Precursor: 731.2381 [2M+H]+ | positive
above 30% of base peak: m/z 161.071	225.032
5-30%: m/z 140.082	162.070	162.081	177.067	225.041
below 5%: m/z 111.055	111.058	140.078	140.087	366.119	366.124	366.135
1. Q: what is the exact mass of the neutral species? 365.1158
2. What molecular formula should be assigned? C15H19N5O4S
3. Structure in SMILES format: c1(S(=O)(=O)N2CCN3C(=O)NCC3C2)ccc2c(c1)n(C)c(=O)n2C
4. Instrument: Bruker timsTOF Pro 2
5. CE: 60 eV
6. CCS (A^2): 265.0
